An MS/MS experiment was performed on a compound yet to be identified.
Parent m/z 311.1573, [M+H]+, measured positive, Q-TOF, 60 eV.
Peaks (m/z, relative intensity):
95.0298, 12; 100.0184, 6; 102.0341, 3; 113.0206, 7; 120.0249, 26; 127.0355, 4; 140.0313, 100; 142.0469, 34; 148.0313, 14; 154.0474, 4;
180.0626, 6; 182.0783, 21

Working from [M+H]+: M = 311.1573 - 1.0073 = 310.1500 Da.
10 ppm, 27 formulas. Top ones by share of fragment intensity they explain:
C11H26N4O2S2 +1.0 ppm, 89%
C16H20F2N2O2 +2.4 ppm, 94%
C10H22N4O7 +3.8 ppm, 71%
best_formula=C16H20F2N2O2 ppm_error=+2.4 rdbe=7
Fragment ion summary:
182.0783 C10H10F2N+, loss of C6H11NO2
142.0469 C7H6F2N+, loss of C9H15NO2
140.0313 C7H4F2N+, loss of C9H17NO2
120.0249 C7H3FN+, loss of C9H18FNO2
113.0206 C6H3F2+, loss of C10H18N2O2
Annotation: O=C(NC1CCN(c2c(F)cccc2F)C1)C1CCOCC1, C16H20F2N2O2
Stereoisomers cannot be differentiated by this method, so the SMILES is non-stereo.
